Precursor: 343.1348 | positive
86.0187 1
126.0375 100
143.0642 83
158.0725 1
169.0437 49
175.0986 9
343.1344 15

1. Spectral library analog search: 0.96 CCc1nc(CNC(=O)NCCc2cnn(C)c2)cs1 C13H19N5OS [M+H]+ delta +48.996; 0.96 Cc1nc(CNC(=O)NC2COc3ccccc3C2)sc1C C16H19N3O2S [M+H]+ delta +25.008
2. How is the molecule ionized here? [M+H]+
3. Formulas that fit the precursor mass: C12H20F6O4 (+2.8 ppm), C16H18N6OS (+3.6 ppm), C15H28ClFOS2 (+6.2 ppm); 72 CHNOPSFCl formulas within 10 ppm
4. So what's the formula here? C16H18N6OS
5. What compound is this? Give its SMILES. Cc1nc(CNC(=O)NCc2cccc(-n3cncn3)c2)sc1C
6. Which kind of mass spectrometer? Bruker timsTOF Pro 2
7. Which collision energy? 20 eV
8. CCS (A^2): 175.7
